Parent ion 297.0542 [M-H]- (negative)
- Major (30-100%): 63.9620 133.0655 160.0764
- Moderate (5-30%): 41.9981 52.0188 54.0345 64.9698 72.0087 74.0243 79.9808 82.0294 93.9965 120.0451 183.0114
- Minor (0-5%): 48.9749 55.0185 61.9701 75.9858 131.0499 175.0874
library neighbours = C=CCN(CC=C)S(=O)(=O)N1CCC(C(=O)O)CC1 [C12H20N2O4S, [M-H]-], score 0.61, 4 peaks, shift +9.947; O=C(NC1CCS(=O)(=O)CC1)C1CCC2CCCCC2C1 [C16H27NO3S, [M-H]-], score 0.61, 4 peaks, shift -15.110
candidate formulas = C7H15ClN6O3S (0.0 ppm), C15H19ClS2 (-0.7 ppm), C7H14F4N2O4S (+1.5 ppm), C12H14N2O5S (-2.9 ppm), C12H11F5O3 (-4.6 ppm); 31 CHNOPSFCl formulas within 5 ppm
formula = C12H14N2O5S
precursor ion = C12H13N2O5S-
diagnostic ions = 74.0243 = glycinate; 41.9981 = cyanate
groups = carboxylic acid, amide, sulfonamide, benzene ring
smiles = O=C(O)CNS(=O)(=O)C1CN(C(=O)c2ccccc2)C1
instrument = Orbitrap ID-X
collision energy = NCE 60
